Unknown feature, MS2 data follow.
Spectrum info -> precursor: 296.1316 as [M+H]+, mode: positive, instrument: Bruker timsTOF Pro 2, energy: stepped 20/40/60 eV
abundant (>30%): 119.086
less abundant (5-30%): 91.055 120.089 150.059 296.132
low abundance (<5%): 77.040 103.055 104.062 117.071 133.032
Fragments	150.059 C5H12NO2S+; 119.086 C9H11+; 117.071 C9H9+; 104.062 C8H8+; 103.055 C8H7+; 91.055 C7H7+
Diagnostic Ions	91.055 = benzyl/tropylium, 77.040 = phenyl
Formula	C15H21NO3S
Smiles	O=S1(=O)CCCC(NC(=O)Cc2cc(C)ccc2C)C1
